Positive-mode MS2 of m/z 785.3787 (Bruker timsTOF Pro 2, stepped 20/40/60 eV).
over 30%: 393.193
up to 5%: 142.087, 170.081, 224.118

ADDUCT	[2M+H]+
FORMULA	C22H24N4O3
PRECURSOR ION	C44H49N8O6+
GROUPS	amide; lactam; alcohol; benzene ring; imidazole
SMILES	Cn1c(-c2ccc(NC(=O)CN3CCCCC(O)C3=O)cc2)nc2ccccc21
